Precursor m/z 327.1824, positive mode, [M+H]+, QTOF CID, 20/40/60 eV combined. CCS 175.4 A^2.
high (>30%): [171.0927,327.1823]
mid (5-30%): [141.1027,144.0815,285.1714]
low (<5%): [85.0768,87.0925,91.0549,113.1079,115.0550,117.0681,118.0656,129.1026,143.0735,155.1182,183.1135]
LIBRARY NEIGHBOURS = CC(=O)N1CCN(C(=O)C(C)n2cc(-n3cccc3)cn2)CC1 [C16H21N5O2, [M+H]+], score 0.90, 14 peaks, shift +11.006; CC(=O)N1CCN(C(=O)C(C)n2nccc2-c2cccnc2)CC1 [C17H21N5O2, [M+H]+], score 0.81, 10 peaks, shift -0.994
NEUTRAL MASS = 326.1743
CANDIDATE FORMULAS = C15H23FN4O3 (-0.9 ppm), C18H22N4O2 (+2.6 ppm), C17H27ClN2O2 (-3.0 ppm), C13H20F2N8 (-8.5 ppm), C12H27ClN4O4 (+9.3 ppm); 33 CHNOPSFCl formulas within 10 ppm
FORMULA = C18H22N4O2
RDBE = 10
SMILES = CC(=O)N1CCN(C(=O)C(C)n2cc(-c3ccccc3)cn2)CC1
